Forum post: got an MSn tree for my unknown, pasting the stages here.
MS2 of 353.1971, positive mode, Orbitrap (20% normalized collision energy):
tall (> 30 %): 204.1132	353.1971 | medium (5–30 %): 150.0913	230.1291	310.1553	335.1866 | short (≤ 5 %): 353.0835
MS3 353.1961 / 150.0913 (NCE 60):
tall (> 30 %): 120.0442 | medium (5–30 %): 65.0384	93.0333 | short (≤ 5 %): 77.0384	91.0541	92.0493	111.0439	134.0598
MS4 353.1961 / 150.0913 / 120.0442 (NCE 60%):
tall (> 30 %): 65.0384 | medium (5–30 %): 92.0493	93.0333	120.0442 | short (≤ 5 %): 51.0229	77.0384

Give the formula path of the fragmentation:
C20H25N4O2+, minus C11H13N3O gives C9H12NO+, minus C2H6 gives C7H6NO+
Adduct	[M+H]+
Formula	C20H24N4O2
Smiles	COc1ccccc1N1CCN(C(=O)c2cc(C)nc(C3CC3)n2)CC1
